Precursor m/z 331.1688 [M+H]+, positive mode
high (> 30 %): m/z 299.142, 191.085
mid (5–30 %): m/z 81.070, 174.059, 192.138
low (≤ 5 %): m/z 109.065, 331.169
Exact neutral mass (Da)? 330.1613
Candidate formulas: C15H26N2O4S (+0.6 ppm), C23H22O2 (-1.4 ppm), C14H24FN4O2P (-1.7 ppm), C16H19FN6O (+3.3 ppm), C20H23FO3 (-4.8 ppm); 23 CHNOPSFCl formulas within 5 ppm
Provide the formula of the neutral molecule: C15H26N2O4S
Enter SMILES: COC1(CNC(=O)C2CC=CCC2)CCN(S(C)(=O)=O)CC1
Instrument: Orbitrap ID-X
CE: NCE 20%
